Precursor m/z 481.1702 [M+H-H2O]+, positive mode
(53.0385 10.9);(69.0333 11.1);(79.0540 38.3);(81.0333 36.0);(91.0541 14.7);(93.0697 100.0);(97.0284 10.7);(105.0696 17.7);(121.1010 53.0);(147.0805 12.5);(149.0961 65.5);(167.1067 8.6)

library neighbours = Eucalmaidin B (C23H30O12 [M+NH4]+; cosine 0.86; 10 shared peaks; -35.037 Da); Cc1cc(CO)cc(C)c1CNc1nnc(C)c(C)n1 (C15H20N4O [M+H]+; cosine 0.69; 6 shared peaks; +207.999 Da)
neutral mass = 498.1737
formula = C23H30O12
class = Tannins / Hydrolyzable tannins
smiles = CC(C)(O)C1CC=C(C(=O)OCC2OC(Oc3cc(C(=O)O)cc(O)c3O)C(O)C(O)C2O)CC1
name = cypellocarpin A
main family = Myrtaceae
instrument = Orbitrap ID-X
collision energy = 60% (normalized)
